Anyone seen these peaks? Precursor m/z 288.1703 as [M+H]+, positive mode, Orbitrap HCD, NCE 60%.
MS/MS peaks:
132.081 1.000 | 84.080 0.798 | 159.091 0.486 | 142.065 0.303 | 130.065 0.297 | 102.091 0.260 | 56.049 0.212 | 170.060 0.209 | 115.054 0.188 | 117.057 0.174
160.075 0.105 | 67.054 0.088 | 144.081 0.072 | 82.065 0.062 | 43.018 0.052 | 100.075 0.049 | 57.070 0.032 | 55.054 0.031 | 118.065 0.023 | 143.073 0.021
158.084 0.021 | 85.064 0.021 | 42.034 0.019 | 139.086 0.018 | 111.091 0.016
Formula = C16H21N3O2
Name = (2R)-2-amino-1-(3-hydroxypiperidin-1-yl)-3-(1H-indol-3-yl)propan-1-one
Smiles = NC(Cc1c[nH]c2ccccc12)C(=O)N1CCCC(O)C1
